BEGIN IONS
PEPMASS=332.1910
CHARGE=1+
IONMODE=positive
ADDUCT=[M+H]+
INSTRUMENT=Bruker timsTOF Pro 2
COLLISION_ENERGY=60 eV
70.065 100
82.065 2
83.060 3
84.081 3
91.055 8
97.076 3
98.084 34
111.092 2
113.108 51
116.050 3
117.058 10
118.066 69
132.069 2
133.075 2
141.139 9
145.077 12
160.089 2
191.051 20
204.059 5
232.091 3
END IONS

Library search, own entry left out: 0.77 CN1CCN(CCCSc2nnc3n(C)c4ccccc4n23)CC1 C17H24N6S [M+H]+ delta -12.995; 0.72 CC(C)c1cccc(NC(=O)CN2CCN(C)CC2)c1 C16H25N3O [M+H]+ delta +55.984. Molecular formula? C17H25N5S. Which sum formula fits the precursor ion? C17H26N5S+. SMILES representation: Cc1ccc(-c2nnc(SCCCN3CCN(C)CC3)[nH]2)cc1. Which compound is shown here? 1-methyl-4-(3-{[5-(4-methylphenyl)-4H-1,2,4-triazol-3-yl]sulfanyl}propyl)piperazine.
